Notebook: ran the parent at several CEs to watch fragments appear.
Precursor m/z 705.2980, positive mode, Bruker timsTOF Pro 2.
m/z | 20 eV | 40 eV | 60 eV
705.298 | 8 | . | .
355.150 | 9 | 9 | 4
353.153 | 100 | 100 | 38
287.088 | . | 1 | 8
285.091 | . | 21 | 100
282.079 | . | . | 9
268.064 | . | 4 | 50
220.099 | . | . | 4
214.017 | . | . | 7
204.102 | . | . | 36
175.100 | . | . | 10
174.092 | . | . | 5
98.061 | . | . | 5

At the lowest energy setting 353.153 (C17H25N2O4S+) is the base peak; at the highest, 285.091 (C12H17N2O4S+) is.
{"adduct": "[2M+H]+", "fragments": "353.153 C17H25N2O4S+; 285.091 C12H17N2O4S+; 268.064 C12H14NO4S+; 204.102 C12H14NO2+", "formula": "C17H24N2O4S", "smiles": "C1CCCN1C(=O)c1ccc(OC)c(S(=O)(=O)NC2CCCC2)c1"}
